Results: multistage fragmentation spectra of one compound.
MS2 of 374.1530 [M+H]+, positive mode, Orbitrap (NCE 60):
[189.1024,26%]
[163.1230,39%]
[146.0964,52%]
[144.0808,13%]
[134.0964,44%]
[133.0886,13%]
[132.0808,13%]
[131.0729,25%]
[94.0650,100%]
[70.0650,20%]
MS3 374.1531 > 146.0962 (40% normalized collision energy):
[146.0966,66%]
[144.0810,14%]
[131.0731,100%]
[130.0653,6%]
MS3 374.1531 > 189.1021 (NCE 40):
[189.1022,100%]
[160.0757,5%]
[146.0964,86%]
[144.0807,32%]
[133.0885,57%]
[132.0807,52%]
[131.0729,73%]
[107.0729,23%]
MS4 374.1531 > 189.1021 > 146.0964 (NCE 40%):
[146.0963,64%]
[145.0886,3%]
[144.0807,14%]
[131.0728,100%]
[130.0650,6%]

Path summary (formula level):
C19H24N3O3S+ -(C9H12N2O3S)-> C10H12N+
C19H24N3O3S+ -(C8H11NO2S)-> C11H13N2O+ -(CHNO)-> C10H12N+
Formula: C19H23N3O3S
Smiles: c1ccc(C2CCCN2C(=O)NCc2ccc(S(C)(=O)=O)cc2)nc1C
